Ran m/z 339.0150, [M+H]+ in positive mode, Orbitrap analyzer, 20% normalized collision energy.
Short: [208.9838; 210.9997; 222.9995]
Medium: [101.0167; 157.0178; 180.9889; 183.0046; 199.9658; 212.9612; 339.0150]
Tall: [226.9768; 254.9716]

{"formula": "C11H10N6OS3", "groups": "amide, thioether, thiophene, thiazole", "smiles": "Cn1nnnc1SCC(=O)Nc1nc(-c2cccs2)cs1"}
